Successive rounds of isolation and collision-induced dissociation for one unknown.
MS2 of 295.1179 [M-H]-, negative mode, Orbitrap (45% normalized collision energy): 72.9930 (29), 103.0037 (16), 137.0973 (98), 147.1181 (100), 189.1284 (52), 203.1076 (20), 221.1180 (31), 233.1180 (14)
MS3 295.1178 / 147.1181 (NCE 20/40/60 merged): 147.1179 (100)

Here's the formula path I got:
C15H19O6-, minus C4H4O6 gives C11H15-
From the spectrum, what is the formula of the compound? C15H20O6. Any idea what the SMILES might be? O=C(O)C1=CC2CC(C)(C)CC23C1COC(=O)C3(O)CO.
